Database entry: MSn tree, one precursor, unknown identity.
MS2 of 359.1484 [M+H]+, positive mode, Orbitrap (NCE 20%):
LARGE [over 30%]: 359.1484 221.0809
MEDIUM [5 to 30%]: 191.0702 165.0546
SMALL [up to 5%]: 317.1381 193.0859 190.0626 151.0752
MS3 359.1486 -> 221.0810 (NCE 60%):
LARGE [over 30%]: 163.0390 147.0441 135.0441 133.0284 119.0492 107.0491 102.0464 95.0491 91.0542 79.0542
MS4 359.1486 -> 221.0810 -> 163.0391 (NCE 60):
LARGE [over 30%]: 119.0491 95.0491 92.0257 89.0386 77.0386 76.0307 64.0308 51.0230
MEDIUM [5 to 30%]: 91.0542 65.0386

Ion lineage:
C20H23O6+ -(C8H10O2)-> C12H13O4+ -(C3H6O)-> C9H7O3+
Q: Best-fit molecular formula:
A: C20H22O6
Q: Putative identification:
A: MD2-IN-1
Q: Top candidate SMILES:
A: COc1ccc(C(=O)C=Cc2cc(OC)c(OC)c(OC)c2)cc1OC
